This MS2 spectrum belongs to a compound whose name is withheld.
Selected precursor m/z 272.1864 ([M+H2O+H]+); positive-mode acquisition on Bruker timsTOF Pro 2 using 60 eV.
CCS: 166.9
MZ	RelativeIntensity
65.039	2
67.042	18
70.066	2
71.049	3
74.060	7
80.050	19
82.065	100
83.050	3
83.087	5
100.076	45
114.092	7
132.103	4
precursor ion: C14H26NO4+
formula: C14H23NO3
smiles: C1CCC(NC(=O)C2CC2)(C(=O)OC(C)(C)C)C1
name: tert-butyl 1-cyclopropaneamidocyclopentane-1-carboxylate
